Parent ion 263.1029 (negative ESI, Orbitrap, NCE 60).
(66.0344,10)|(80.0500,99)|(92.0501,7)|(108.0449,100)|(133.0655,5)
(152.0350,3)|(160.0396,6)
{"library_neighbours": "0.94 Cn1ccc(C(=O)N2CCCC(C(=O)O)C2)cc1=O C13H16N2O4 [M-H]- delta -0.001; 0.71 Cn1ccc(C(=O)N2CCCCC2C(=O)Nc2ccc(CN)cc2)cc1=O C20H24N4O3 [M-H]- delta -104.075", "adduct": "[M-H]-", "candidate_formulas": "C8H17ClN6O2 (+0.1 ppm), C14H17FN2S (+2.0 ppm), C13H16N2O4 (-3.1 ppm), C13H22ClFS (-4.9 ppm); 9 CHNOPSFCl formulas within 5 ppm", "formula": "C13H16N2O4", "precursor_ion": "C13H15N2O4-", "rdbe": "7", "smiles": "Cn1ccc(C(=O)N2CCC(C(=O)O)CC2)cc1=O"}
